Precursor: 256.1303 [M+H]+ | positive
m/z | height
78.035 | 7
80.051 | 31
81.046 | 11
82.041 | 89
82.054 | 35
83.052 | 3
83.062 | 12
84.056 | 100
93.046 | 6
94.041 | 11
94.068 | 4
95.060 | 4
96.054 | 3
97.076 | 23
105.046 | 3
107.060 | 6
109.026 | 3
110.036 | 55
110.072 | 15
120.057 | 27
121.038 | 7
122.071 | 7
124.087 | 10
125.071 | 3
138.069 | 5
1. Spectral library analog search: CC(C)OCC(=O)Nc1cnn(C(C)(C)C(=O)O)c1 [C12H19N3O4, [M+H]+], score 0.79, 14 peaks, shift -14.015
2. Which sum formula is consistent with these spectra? C11H17N3O4
3. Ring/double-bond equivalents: 5
4. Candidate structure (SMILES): COCCC(=O)Nc1cnn(C(C)(C)C(=O)O)c1
5. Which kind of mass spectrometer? Bruker timsTOF Pro 2
6. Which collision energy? 60 eV
